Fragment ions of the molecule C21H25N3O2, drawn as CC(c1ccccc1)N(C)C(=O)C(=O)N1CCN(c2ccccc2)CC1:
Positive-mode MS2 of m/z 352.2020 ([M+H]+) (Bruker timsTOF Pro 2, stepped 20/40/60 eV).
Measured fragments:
strong (>30%): 248.1398 105.0703
medium (5-30%): 205.0977 189.1028 148.0760 120.0812 103.0545 79.0545 77.0389
weak (<5%): 163.1232 155.0822 146.0967 129.0664 119.0728 118.0654 98.0604
CCS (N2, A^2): 184.9
